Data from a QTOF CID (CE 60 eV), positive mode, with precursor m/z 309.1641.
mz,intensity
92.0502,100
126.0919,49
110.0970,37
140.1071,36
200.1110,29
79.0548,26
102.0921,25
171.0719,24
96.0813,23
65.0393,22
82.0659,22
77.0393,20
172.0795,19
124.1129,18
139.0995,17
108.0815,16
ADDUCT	[M+H]+
FORMULA	C16H24N2O2S
SMILES	CCN1CCOC2(CCS(=O)(=Nc3ccccc3)CC2)C1
